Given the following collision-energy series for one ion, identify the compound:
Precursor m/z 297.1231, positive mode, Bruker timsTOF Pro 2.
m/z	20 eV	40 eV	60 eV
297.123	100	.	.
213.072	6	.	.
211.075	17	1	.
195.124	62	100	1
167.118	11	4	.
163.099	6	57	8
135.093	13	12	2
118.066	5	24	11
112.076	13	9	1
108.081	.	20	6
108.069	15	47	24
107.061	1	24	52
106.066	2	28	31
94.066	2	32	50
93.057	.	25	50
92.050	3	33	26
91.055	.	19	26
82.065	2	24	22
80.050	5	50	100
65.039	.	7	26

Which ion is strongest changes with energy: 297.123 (C12H18ClN6O+) at the low end, 80.050 (C5H6N+) at the high end.
{"adduct": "[M+H]+", "formula": "C12H17ClN6O", "smiles": "COC1CN(CCn2cc(Cl)cn2)CC1c1c[nH]nn1", "name": "4-[(3S,4S)-1-[2-(4-chloro-1H-pyrazol-1-yl)ethyl]-4-methoxypyrrolidin-3-yl]-1H-1,2,3-triazole"}
